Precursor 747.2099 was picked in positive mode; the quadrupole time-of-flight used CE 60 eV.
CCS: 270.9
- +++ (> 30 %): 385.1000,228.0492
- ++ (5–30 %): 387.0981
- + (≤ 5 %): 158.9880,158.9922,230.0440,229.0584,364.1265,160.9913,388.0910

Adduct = [2M+Na]+
Neutral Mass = 362.1100
Formula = C18H19FN2O3S
Groups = amide, sulfonamide, benzene ring, pyrrolidine, aryl fluoride
Smiles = CN(C(=O)C1CCCN1S(=O)(=O)c1ccc(F)cc1)c1ccccc1
